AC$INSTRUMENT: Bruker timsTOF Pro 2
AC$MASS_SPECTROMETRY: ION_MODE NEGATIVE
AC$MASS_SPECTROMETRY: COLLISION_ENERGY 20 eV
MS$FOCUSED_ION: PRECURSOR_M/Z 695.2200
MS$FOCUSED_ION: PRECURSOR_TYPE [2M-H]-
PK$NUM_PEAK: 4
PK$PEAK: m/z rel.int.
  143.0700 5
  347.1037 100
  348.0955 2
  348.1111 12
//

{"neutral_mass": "348.1144", "formula": "C17H20N2O4S", "name": "3-methyl-1-[(7-methylquinolin-8-yl)sulfonyl]piperidine-4-carboxylic acid", "smiles": "Cc1ccc2cccnc2c1S(=O)(=O)N1CCC(C(=O)O)C(C)C1"}
